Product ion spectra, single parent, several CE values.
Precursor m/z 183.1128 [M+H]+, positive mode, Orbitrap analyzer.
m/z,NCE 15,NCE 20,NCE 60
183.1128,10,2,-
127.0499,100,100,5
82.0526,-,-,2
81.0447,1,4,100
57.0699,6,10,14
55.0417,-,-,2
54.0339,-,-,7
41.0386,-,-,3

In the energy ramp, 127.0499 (C5H7N2O2+) starts as the base peak and 81.0447 (C4H5N2+) ends as it.
{"formula": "C9H14N2O2", "smiles": "CC(C)(C)n1cc(CC(=O)O)cn1"}
